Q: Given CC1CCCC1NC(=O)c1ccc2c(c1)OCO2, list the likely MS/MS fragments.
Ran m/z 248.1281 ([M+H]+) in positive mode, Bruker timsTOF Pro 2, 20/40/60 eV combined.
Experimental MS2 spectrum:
strong (>30%): 123.045 149.024 166.051 248.130
medium (5-30%): 77.039 93.034 95.049 121.029
weak (<5%): 83.086
